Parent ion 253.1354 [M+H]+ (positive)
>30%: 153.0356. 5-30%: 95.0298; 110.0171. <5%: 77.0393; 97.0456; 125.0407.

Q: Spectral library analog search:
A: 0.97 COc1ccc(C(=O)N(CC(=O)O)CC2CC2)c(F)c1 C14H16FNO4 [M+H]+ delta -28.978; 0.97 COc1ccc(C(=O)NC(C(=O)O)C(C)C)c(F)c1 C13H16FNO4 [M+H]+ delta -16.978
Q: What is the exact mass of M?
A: 252.1274
Q: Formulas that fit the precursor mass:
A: C6H17FN8S (+0.1 ppm), C13H17FN2O2 (+2.8 ppm), C13H20N2OS (-6.0 ppm), C6H14F2N8O (+9.0 ppm); 12 CHNOPSFCl formulas within 10 ppm
Q: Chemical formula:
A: C13H17FN2O2
Q: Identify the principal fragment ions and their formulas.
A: 153.0356 C8H6FO2+; 110.0171 C6H3FO+; 95.0298 C6H4F+
Q: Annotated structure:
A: COc1ccc(C(=O)N2CCNC(C)C2)c(F)c1
Q: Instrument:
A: Bruker timsTOF Pro 2
Q: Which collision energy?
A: 40 eV
Q: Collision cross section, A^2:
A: 156.9
